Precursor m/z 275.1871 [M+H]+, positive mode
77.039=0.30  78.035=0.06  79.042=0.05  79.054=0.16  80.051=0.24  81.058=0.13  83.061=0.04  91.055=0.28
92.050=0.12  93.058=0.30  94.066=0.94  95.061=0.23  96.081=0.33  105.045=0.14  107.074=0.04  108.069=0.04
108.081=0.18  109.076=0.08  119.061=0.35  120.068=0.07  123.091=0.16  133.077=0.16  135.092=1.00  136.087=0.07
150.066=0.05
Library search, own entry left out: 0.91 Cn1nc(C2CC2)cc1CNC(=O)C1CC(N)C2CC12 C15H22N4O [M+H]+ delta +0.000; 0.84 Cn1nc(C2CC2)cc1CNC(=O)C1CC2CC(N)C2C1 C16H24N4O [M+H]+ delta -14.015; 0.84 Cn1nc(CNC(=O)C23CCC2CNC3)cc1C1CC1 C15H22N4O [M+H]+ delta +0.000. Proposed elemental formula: C15H22N4O. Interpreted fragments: 135.092 C8H11N2+, 119.061 C7H7N2+, 96.081 C6H10N+, 94.066 C6H8N+, 77.039 C6H5+. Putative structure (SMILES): C1CC2(C(=O)NCc3cc(C4CC4)nn3C)CNCC12. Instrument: Bruker timsTOF Pro 2. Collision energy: 60 eV. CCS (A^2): 169.8.
